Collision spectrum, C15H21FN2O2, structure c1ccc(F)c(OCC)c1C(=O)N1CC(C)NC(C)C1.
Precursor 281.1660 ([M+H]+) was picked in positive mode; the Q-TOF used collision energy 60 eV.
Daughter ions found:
S, > 30 %: 83.030	111.024	139.021
M, 5–30 %: 91.055	109.045	149.041
W, ≤ 5 %: 101.039
Ion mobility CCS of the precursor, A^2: 162.0
